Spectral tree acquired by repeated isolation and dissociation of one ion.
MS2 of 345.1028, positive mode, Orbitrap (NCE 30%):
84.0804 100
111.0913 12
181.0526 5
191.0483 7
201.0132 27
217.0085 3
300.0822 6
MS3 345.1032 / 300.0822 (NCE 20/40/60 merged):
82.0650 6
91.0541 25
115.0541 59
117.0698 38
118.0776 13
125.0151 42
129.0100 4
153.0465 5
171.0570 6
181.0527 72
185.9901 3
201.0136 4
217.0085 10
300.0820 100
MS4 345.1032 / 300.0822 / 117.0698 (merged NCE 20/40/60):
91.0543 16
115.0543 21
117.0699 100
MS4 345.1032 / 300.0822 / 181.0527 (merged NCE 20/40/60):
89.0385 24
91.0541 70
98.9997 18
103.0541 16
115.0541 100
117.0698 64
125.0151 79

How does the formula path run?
C15H22ClN2O3S+, minus CH3NO gives C14H19ClNO2S+, minus C5H10ClNO2S gives C9H9+
ADDUCT: [M+H]+
FORMULA: C15H21ClN2O3S
SMILES: CC(C)c1ccc(Cl)c(S(=O)(=O)NC2CCCCNC2=O)c1
NAME: 2-chloro-N-(2-oxoazepan-3-yl)-5-(propan-2-yl)benzene-1-sulfonamide
